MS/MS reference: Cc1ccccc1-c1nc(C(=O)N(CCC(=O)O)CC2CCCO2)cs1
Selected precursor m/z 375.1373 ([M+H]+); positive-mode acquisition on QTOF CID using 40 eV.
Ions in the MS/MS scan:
  peak(202.0328, 1.00)
  peak(174.0377, 0.10)
  peak(231.0591, 0.06)
  peak(204.0299, 0.06)
  peak(219.0592, 0.05)
  peak(220.0464, 0.05)
  peak(96.0811, 0.04)
  peak(85.0650, 0.03)
  peak(156.1020, 0.03)
  peak(114.0921, 0.03)
  peak(303.1164, 0.03)
  peak(315.1165, 0.02)
